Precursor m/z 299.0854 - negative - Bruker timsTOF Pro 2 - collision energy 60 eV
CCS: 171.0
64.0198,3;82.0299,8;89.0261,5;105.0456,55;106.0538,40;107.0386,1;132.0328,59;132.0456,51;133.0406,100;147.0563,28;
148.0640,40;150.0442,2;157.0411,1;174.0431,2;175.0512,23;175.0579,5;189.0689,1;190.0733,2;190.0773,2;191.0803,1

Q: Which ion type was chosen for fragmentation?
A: [M-H]-
Q: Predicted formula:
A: C13H14F2N2O4
Q: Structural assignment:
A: CC(=O)Nc1cc(NC(C)=O)cc(C(=O)OCC(F)F)c1
